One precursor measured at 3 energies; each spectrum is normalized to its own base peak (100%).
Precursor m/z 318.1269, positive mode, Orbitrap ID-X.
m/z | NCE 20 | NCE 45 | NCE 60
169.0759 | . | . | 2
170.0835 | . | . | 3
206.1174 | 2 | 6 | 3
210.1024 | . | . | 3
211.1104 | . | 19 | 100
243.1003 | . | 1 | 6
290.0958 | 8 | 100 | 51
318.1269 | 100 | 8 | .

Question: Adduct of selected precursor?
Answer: [M+H]+
Question: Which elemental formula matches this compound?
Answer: C16H19N3O2S
Question: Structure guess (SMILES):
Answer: Cc1nc(Nc2ccc(S(C)(=O)=O)cc2)cc(C2CCC2)n1
